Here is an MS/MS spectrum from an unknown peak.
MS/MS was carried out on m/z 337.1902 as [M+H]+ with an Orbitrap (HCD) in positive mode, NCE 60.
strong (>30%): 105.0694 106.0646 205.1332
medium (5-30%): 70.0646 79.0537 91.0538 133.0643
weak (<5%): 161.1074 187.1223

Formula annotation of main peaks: 205.1332 C12H17N2O+; 161.1074 C10H13N2+; 133.0643 C9H9O+; 106.0646 C7H8N+; 105.0694 C8H9+; 91.0538 C7H7+; 79.0537 C6H7+; 70.0646 C4H8N+
Assignment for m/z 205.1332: C12H17N2O+
Substructure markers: 91.0538 = benzyl/tropylium
Molecular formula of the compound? C21H24N2O2
Molecular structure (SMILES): Cc1cc(NC(=O)CCc2ccccc2)ccc1N1CCCCC1=O
